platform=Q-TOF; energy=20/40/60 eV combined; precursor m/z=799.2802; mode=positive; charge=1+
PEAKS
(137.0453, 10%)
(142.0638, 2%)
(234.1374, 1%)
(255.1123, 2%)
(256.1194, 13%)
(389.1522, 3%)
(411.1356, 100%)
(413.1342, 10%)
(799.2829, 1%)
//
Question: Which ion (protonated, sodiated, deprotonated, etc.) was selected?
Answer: [2M+Na]+
Question: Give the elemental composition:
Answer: C20H24N2O4S
